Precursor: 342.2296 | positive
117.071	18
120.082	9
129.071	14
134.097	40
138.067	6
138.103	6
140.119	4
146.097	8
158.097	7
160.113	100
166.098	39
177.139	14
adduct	[M+H]+
candidate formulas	C19H27N5O (+2.2 ppm), C15H32FNO6 (+2.8 ppm), C13H32ClN5O3 (+8.7 ppm); 17 CHNOPSFCl formulas within 10 ppm
formula	C19H27N5O
groups	tertiary amine, urea, benzene ring, pyrrolidine, pyrazole
smiles	CCn1nc(C)c(NC(=O)NC2CCN(C)C2c2ccccc2)c1C
instrument	Bruker timsTOF Pro 2
collision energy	40 eV
ccs	188.1
